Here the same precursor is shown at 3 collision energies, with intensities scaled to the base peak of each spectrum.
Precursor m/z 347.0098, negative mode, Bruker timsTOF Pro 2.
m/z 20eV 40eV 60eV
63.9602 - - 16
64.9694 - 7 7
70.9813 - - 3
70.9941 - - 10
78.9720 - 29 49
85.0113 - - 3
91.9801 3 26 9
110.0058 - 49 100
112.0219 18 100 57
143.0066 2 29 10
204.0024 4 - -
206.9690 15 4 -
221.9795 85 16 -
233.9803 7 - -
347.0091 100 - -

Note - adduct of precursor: [M-H]-. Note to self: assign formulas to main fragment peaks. 221.9795 C7H6ClFNO2S-; 206.9690 C7H5ClFO2S-; 143.0066 C7H5ClF-; 112.0219 C5H6NS-; 91.9801 CH2NO2S-. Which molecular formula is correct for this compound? C13H14ClFN2O2S2. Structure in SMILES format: Cc1cnc(CCNS(=O)(=O)Cc2ccc(F)c(Cl)c2)s1.
